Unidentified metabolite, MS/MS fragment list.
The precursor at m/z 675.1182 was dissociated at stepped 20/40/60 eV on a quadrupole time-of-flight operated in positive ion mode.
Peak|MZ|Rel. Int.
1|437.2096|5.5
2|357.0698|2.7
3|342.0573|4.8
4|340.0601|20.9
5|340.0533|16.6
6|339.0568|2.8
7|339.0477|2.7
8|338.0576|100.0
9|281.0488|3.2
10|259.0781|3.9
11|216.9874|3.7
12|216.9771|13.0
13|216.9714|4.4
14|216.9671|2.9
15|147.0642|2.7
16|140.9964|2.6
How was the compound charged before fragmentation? [2M+H]+
MolecularFormula: C16H16ClNO3S
Any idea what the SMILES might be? CCc1cccc(NC(=O)c2ccc(Cl)c(S(C)(=O)=O)c2)c1
